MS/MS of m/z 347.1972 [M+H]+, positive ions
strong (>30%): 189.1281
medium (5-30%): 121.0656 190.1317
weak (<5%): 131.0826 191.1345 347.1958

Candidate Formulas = C12H23F5N6 (-1.5 ppm), C19H26N2O4 (+1.9 ppm), C17H23FN6O (-5.2 ppm); 38 CHNOPSFCl formulas within 10 ppm
Formula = C19H26N2O4
Precursor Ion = C19H27N2O4+
Name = 4-[1-(4-methoxyphenyl)cyclohexanecarbonyl]morpholine-2-carboxamide
Smiles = COc1ccc(C2(C(=O)N3CCOC(C(N)=O)C3)CCCCC2)cc1
Instrument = Bruker timsTOF Pro 2
Collision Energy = 20 eV
Ccs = 177.6
